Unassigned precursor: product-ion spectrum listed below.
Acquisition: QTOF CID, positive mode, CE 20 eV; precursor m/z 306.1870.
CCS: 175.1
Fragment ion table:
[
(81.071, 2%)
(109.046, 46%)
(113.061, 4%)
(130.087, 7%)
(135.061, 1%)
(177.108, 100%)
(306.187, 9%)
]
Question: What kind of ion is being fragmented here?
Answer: [M+H]+
Question: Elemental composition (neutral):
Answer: C18H24FNO2
Question: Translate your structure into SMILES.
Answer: O=C(NC(c1ccc(F)cc1)C1CCCC1)C1CCOCC1
